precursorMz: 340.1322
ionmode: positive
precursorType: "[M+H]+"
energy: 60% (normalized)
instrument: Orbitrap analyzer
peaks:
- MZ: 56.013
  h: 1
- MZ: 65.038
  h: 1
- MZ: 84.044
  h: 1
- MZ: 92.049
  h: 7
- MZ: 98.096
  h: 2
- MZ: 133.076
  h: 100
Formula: C15H21N3O4S
Precursor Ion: C15H22N3O4S+
Rdbe: 7
Smiles: CC1CN(C(=O)CN2c3ccccc3N(C)S2(=O)=O)CC(C)O1
